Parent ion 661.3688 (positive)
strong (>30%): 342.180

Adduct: [2M+Na]+
Neutral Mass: 319.1896
Formula: C17H25N3O3
Precursor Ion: C34H50N6NaO6+
Instrument: Bruker timsTOF Pro 2
Collision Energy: 20/40/60 eV combined
Ccs: 242.5
